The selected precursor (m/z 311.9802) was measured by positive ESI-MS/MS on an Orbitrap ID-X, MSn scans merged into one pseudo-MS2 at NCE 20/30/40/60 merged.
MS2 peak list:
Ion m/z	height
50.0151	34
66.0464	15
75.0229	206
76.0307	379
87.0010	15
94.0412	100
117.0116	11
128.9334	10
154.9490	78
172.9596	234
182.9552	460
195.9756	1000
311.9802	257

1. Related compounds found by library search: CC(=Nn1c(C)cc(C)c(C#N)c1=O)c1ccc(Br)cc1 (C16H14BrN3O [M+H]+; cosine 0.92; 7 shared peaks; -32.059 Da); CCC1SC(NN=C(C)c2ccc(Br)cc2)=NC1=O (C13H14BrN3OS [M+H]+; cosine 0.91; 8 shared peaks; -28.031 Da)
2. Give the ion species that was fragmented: [M+H]+
3. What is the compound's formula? C11H10BrN3OS
4. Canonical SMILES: CC(=NNC1=NC(=O)CS1)c1ccc(Br)cc1
